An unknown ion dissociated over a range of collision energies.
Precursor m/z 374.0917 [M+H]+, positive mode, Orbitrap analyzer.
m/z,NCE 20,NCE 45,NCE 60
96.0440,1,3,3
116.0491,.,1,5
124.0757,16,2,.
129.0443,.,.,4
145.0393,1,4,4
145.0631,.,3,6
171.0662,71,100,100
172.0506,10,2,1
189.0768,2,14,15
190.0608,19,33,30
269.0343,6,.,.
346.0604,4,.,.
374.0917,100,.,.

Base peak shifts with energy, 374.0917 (C16H16N5O4S+) first, then 171.0662 (C9H7N4+) at the top of the ramp.
FORMULA	C16H15N5O4S
SMILES	CCOc1ncccc1S(=O)(=O)NC(=O)c1ccc(-n2cnnc2)cc1
